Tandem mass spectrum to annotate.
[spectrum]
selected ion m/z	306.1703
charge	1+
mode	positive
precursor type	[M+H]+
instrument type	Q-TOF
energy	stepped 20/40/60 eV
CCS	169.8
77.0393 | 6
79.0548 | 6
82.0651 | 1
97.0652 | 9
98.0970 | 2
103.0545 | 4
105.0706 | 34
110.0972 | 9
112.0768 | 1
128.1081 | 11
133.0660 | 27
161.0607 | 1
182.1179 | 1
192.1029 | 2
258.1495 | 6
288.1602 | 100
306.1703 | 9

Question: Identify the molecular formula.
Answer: C17H23NO4
Question: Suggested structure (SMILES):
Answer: CN(CC1(O)CCOCC1)C(=O)C1COc2ccccc2C1
